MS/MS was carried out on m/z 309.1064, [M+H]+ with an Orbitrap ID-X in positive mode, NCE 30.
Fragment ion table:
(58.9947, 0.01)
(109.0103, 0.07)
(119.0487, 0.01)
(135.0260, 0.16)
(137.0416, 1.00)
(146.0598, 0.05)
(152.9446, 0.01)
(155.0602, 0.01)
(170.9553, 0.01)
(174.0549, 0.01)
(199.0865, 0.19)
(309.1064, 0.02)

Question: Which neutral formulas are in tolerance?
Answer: C18H16N2OS (+2.6 ppm), C9H17ClN6O4 (-2.8 ppm), C10H17F5N2OS (+3.1 ppm), C8H17FN8S2 (-3.4 ppm); 28 CHNOPSFCl formulas within 5 ppm
Question: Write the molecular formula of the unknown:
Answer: C18H16N2OS
Question: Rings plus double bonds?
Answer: 12
Question: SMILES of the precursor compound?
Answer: O=C(NCCSc1ccccc1)c1ccc2ccccc2n1
Question: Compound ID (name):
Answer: N-[2-(Phenylsulfanyl)ethyl]-2-quinolinecarboxamide
